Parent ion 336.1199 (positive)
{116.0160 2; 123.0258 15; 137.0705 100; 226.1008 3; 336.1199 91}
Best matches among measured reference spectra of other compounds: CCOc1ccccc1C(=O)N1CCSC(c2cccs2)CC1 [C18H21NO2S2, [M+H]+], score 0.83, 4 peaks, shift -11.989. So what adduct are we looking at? [M+H]+. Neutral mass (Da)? 335.1126. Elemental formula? C16H21N3OS2. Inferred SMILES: Cc1nn(C)c(C)c1C(=O)N1CCSC(c2cccs2)CC1. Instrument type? Orbitrap ID-X. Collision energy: 20% (normalized).
